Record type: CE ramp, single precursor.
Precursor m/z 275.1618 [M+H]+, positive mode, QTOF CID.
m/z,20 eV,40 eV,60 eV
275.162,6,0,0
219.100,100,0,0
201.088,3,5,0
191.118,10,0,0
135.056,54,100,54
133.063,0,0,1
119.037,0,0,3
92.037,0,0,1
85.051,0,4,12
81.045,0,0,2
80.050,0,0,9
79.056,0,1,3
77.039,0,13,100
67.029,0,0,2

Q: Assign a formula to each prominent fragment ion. 219.100 C9H11N6O+; 191.118 C11H15N2O+; 135.056 C7H7N2O+; 85.051 C2H5N4+. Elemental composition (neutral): C13H18N6O. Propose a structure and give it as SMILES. C1CC1c1cc(C(=O)Nc2nnc[nH]2)nn1C(C)(C)C.
